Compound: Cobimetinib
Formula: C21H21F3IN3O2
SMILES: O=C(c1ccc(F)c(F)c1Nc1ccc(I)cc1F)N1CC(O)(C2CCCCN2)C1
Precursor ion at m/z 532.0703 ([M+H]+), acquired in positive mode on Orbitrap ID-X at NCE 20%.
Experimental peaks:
Dominant (30-100%): 84.080 [C5H10N+] 140.107 [C8H14NO+] 249.040 [C13H6F3NO+]
Intermediate (5-30%): 112.112 [C7H14N+] 122.096 [C8H12N+] 139.123 [C8H15N2+] 514.060 [C21H20F3IN3O+] 532.072
